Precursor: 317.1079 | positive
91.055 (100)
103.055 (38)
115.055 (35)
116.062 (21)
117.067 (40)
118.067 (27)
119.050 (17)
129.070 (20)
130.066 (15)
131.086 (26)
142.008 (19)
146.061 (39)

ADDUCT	[M+H]+
FORMULA	C15H16N4O2S
SMILES	Cc1nnc(NC(=O)N2CCC3(C2)OCc2ccccc23)s1
NAME	N-(5-methyl-1,3,4-thiadiazol-2-yl)-3H-spiro[2-benzofuran-1,3'-pyrrolidine]-1'-carboxamide
INSTRUMENT	Bruker timsTOF Pro 2
COLLISION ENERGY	60 eV
CCS	177.3
